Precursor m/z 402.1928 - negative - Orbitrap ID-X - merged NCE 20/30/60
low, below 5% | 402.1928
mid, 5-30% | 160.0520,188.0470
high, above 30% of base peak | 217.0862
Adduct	[M-H]-
Candidate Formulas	C13H31F2N7OS2 (+0.3 ppm), C22H29NO6 (+1.5 ppm), C16H30N5O5P (+4.0 ppm), C19H34Cl2F3N (-4.9 ppm); 43 CHNOPSFCl formulas within 5 ppm
Formula	C22H29NO6
Fragments	217.0862 C13H13O3-, 188.0470 C11H8O3-, 160.0520 C10H8O2-
Class	Organic acids and derivatives / Carboxylic acids and derivatives
Name	EiM07-16925
Smiles	CCCc1cc(=O)oc2c(C)c(OC(C)C(=O)NC(C(=O)O)C(C)CC)ccc12
